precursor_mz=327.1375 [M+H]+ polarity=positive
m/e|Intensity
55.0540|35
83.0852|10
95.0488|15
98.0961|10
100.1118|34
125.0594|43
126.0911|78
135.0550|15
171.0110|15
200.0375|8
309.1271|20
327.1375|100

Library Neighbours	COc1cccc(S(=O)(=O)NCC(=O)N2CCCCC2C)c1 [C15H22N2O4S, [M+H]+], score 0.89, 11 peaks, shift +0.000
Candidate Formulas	C13H16F2N6O2 (-0.2 ppm), C15H22N2O4S (+0.6 ppm), C15H28ClFS2 (-0.8 ppm), C14H20FN4O2P (-1.7 ppm), C16H18N6S (-3.5 ppm); 28 CHNOPSFCl formulas within 5 ppm
Formula	C15H22N2O4S
Fragments	309.1271 C15H21N2O3S+; 171.0110 C7H7O3S+; 126.0911 C7H12NO+; 100.1118 C6H14N+; 55.0540 C4H7+
Neutral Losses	H2O (water) to 309.1271
Rdbe	6
Smiles	COc1cccc(S(=O)(=O)NCC(=O)N2CCCCCC2)c1
Instrument	Orbitrap ID-X
Collision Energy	merged NCE 20/30/60
